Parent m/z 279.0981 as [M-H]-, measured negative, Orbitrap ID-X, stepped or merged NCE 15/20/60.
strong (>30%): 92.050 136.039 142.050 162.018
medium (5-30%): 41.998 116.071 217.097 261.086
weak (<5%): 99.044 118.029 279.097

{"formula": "C13H16N2O5", "class": "Organic acids and derivatives > Carboxylic acids and derivatives > Amino acids, peptides, and analogues", "groups": "carboxylic acid, urea, benzene ring", "smiles": "CC(C)C(NC(=O)Nc1ccccc1C(=O)O)C(=O)O"}
